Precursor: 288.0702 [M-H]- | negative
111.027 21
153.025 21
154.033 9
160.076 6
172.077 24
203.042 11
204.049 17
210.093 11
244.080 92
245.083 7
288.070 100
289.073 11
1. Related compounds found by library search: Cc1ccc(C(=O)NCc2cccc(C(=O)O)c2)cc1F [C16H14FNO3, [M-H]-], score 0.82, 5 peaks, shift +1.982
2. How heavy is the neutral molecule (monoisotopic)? 289.0773
3. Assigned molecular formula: C15H15NO3S
4. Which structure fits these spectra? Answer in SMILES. c1ccsc1CCC(=O)NCc1ccc(C(=O)O)cc1
5. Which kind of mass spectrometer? Bruker timsTOF Pro 2
6. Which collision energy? 20 eV
7. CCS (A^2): 175.4
